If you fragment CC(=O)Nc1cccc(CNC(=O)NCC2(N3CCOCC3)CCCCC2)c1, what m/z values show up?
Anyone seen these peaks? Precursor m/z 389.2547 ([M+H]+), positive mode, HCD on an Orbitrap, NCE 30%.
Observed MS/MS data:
intense (above 30% of base peak) | 88.0754 [C4H10NO+] / 112.1117 [C7H14N+] / 148.0755 [C9H10NO+] / 149.0708 [C8H9N2O+] / 165.1021 [C9H13N2O+] / 191.0814 [C10H11N2O2+] / 208.1081 [C10H14N3O2+] / 302.1871 [C17H24N3O2+]
moderate (5-30%) | 95.0852 [C7H11+] / 149.0593 / 166.0862 [C9H12NO2+] / 199.1801 [C11H23N2O+]
